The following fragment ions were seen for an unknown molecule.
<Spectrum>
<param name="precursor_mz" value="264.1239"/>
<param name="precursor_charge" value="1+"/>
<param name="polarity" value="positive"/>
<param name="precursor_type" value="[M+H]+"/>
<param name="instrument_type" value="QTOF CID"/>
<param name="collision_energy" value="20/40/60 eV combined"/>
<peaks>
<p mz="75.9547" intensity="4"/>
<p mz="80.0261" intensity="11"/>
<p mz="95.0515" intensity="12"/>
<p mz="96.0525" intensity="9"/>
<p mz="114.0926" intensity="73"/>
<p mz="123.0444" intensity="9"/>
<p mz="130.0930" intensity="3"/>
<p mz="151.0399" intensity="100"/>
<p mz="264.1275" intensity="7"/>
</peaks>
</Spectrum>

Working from [M+H]+: M = 264.1239 - 1.0073 = 263.1166 Da.
For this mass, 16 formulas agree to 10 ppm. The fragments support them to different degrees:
C14H17NO4 +3.3 ppm, 93%
C8H18N5O3P +7.2 ppm, 94%
C7H14FN7O3 +9.2 ppm, 94%
Parsimony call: C14H17NO4 (+3.3 ppm, RDBE 7) beats C8H18N5O3P, which covers the fragments equally but needs more heteroatom kinds.
Fragment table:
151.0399 C8H7O3+, loss of C6H11NO
123.0444 C7H7O2+, loss of C7H11NO2
114.0926 C6H12NO+, loss of C8H6O3
95.0515 C6H7O+, loss of C8H11NO3
80.0261 C5H4O+, loss of C9H14NO3
Suggested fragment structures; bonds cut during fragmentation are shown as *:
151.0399 *C(=O)c1cc(OC)ccc1O
123.0444 *c1cc(OC)ccc1O
114.0926 *N1CCOCC12CC2
Identity: 4-methoxy-2-{7-oxa-4-azaspiro[2.5]octane-4-carbonyl}phenol, C14H17NO4, structure COc1ccc(O)c(C(=O)N2CCOCC23CC3)c1.
